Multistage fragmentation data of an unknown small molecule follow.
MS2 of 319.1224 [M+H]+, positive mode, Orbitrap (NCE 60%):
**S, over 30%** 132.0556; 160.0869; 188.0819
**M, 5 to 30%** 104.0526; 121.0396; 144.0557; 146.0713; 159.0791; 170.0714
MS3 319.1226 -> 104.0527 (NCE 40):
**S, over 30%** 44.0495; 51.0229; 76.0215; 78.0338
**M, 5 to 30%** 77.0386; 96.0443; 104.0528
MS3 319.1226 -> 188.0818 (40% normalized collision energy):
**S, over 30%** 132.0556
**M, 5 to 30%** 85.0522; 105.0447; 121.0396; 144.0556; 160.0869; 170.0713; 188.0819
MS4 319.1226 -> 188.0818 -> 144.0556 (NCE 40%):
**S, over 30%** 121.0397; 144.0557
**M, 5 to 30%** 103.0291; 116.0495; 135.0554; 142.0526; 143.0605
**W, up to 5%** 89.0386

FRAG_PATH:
C15H19N4O2S+ -(C11H9N3O2)-> C4H10NS+
C15H19N4O2S+ -(C5H9NOS)-> C10H10N3O+ -(C2H4O)-> C8H6N3+
- Best-fit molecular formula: C15H18N4O2S
- Propose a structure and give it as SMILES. N#Cc1cccc(N2CCOC(C(=O)N3CCSCC3)C2)n1
